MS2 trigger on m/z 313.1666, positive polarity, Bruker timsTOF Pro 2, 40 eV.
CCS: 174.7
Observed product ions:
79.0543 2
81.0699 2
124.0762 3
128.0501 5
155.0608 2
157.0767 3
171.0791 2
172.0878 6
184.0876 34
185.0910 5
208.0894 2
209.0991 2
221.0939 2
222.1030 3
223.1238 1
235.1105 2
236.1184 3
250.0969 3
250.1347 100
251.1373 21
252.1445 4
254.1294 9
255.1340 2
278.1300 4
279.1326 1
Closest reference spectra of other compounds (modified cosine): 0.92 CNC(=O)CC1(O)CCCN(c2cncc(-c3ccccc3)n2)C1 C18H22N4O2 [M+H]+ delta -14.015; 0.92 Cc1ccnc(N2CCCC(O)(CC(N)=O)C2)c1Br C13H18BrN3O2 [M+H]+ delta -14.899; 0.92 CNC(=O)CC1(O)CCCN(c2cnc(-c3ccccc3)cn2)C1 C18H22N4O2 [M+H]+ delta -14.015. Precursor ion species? [M+H]+. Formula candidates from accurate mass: C14H21FN4O3 (-1.4 ppm), C17H20N4O2 (+2.2 ppm), C11H25ClN4O4 (+9.3 ppm); 31 CHNOPSFCl formulas within 10 ppm. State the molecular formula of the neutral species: C17H20N4O2. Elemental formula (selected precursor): C17H21N4O2+. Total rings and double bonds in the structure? 10. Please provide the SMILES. NC(=O)CC1(O)CCCN(c2cnc(-c3ccccc3)cn2)C1.
